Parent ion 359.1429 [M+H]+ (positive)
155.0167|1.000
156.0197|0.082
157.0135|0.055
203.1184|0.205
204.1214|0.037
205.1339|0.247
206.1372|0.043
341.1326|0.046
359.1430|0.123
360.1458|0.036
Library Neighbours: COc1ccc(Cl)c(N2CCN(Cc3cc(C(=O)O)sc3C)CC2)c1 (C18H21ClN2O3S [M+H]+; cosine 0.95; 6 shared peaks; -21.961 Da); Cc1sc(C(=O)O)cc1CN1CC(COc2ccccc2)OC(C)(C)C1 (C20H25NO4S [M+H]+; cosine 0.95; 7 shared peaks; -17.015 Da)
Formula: C19H22N2O3S
Smiles: CCN(Cc1cc(C(=O)O)sc1C)C1CCN(c2ccccc2)C1=O
Instrument: Bruker timsTOF Pro 2
Collision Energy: 20 eV
Ccs: 187.6
